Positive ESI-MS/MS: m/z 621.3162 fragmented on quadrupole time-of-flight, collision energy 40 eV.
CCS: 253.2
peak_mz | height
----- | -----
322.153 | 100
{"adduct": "[2M+Na]+", "formula": "C17H21N3O2"}
